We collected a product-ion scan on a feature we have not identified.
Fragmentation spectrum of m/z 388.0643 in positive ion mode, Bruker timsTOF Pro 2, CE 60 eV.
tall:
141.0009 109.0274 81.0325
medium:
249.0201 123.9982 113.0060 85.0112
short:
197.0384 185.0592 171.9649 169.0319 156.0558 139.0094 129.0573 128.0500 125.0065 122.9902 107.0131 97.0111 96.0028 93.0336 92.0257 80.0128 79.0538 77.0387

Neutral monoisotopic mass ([M+H]+): 388.0643 - 1.0073 = 387.0570 Da
Formula: C14H17N3O6S2, +3.0 ppm, RDBE 8 (one of 180 candidates at 10 ppm).
Can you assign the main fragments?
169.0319 C8H9O2S+, loss of C6H9N3O4S
141.0009 C6H5O2S+, loss of C8H13N3O4S
122.9902 C6H3OS+, loss of C8H15N3O5S
113.0060 C5H5OS+, loss of C9H13N3O5S
Formula C14H17N3O6S2 - structure CCOC(=O)c1cc(NS(=O)(=O)c2ccc(S(=O)(=O)CC)cc2)[nH]n1.
